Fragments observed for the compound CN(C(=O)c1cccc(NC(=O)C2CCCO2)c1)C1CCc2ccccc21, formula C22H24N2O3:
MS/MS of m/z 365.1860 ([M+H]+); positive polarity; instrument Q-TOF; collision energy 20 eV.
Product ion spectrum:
Big peaks at m/z 151.0876 [C8H11N2O+], 249.1241 [C13H17N2O3+].
Mid-size peaks at m/z 117.0708 [C9H9+], 218.0823 [C12H12NO3+].
Small peaks at m/z 71.0494 [C4H7O+].
